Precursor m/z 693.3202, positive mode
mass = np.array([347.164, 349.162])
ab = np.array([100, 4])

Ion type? [2M+H]+. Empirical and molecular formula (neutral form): C18H23ClN4O. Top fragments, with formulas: 347.164 C18H24ClN4O+. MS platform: Bruker timsTOF Pro 2. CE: 20 eV. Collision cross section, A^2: 263.6.
